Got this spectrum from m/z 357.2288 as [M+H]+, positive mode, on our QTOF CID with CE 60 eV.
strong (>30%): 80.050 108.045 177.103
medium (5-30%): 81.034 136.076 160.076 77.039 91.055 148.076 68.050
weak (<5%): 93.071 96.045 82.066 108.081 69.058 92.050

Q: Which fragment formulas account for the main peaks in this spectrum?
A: 177.103 C10H13N2O+, 136.076 C8H10NO+, 108.045 C6H6NO+, 81.034 C5H5O+, 80.050 C5H6N+
Q: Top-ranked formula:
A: C20H28N4O2
Q: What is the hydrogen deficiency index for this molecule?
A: 9
Q: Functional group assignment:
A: tertiary amine; pyridine; pyrrolidine
Q: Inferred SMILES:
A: CCOc1cccc(CN2CCC(Oc3ccnc(CN(C)C)c3)C2)n1
Q: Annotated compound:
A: {[4-({1-[(6-ethoxypyridin-2-yl)methyl]pyrrolidin-3-yl}oxy)pyridin-2-yl]methyl}dimethylamine
